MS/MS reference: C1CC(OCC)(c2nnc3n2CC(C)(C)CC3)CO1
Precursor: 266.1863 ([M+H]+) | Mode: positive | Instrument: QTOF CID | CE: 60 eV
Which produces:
83.0481:48 96.0564:100 110.0718:65 122.0723:44 123.0796:68 136.0878:53 152.1190:51 176.1192:32
